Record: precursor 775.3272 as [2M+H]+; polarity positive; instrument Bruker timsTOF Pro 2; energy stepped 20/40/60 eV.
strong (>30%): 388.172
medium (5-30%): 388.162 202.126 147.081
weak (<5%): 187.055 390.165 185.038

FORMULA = C20H25N3O3S
FRAGMENTS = 147.081 C10H11O+
GROUPS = sulfonamide, benzene ring, pyridine, piperidine
SMILES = CN(C)c1ccc(S(=O)(=O)N2CCC3(CC2)OCCc2ccccc23)cn1
NAME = 5-({3,4-dihydrospiro[2-benzopyran-1,4'-piperidin]-1'-yl}sulfonyl)-N,N-dimethylpyridin-2-amine
